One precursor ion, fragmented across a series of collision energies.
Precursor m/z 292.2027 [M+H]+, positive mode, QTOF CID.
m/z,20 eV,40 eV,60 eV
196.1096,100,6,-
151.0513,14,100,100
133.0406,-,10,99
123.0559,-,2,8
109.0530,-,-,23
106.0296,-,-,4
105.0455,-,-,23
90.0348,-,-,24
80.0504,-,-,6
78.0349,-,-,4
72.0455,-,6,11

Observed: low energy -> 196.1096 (C9H14N3O2+) base peak; high energy -> 151.0513 (C7H7N2O2+) base peak.
Fragments: 196.1096 C9H14N3O2+; 151.0513 C7H7N2O2+; 133.0406 C7H5N2O+; 109.0530 C6H7NO+; 105.0455 C6H5N2+; 90.0348 C6H4N+; 72.0455 C3H6NO+
Formula: C16H25N3O2
Name: 3,3-dimethyl-1-({2-[(4-methylcyclohexyl)oxy]pyridin-4-yl}methyl)urea
Smiles: CC1CCC(Oc2cc(CNC(=O)N(C)C)ccn2)CC1
